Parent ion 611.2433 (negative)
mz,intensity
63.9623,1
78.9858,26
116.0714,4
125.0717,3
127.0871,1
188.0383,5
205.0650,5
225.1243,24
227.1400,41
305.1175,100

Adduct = [2M-H]-
Neutral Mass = 306.1249
Formula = C12H22N2O5S
Precursor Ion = C24H43N4O10S2-
Groups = carboxylic acid; amide; sulfonamide; piperidine
Smiles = O=S(C)(=O)N1CCCCC1C(=O)NCC(C)(C)C(=O)O
Name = 3-[(1-methanesulfonylpiperidin-2-yl)formamido]-2,2-dimethylpropanoic acid
Instrument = Bruker timsTOF Pro 2
Collision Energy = 60 eV
Ccs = 235.3
